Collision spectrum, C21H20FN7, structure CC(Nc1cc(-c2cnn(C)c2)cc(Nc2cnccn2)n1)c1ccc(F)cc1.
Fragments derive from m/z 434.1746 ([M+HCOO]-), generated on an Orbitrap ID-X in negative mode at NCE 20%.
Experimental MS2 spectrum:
44.998, 24; 366.086, 4; 388.167, 100 = C21H19FN7-
